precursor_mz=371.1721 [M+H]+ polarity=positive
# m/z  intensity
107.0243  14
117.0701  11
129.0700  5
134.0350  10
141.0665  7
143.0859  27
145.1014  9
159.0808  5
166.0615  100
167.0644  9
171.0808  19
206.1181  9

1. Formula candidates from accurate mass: C12H22N10O2S (+0.1 ppm), C18H30Cl2F2O (+1.7 ppm), C19H22N4O4 (+1.9 ppm), C13H24F2N4O6 (-4.2 ppm), C16H24ClFN6O (-9.7 ppm); 77 CHNOPSFCl formulas within 10 ppm
2. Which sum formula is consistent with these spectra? C19H22N4O4
3. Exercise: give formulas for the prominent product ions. 171.0808 C12H11O+; 166.0615 C7H8N3O2+; 143.0859 C11H11+; 117.0701 C9H9+; 107.0243 C5H3N2O+
4. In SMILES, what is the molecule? COCc1cc(NC(=O)N2CCC(c3ccccc3C(=O)O)CC2)ncn1
5. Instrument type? Bruker timsTOF Pro 2
6. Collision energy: 40 eV
7. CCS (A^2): 197.8
